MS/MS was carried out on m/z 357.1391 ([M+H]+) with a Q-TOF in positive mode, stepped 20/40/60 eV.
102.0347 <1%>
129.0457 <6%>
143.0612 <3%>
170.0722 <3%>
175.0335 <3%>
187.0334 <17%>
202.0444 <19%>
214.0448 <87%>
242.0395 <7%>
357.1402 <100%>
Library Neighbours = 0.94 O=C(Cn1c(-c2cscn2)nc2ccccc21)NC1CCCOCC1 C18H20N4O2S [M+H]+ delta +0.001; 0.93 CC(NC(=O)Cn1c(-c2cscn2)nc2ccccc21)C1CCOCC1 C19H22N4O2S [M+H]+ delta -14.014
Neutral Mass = 356.1307
Formula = C18H20N4O2S
Precursor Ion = C18H21N4O2S+
Name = N-[(oxan-4-yl)methyl]-2-[2-(1,3-thiazol-4-yl)-1H-1,3-benzodiazol-1-yl]acetamide
Smiles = O=C(Cn1c(-c2cscn2)nc2ccccc21)NCC1CCOCC1
